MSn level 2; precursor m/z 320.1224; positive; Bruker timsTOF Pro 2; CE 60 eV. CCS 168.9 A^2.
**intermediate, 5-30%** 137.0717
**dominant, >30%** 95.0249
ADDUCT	[M+H]+
FORMULA	C13H16F3N3O3
SMILES	CCCn1cc(C(=O)N2CCC(C(=O)O)(C(F)(F)F)C2)cn1
